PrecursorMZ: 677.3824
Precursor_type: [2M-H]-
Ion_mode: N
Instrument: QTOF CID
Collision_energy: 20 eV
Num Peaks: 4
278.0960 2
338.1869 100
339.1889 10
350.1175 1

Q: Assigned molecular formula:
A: C20H25N3O2
Q: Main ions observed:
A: 338.1869 C20H24N3O2-
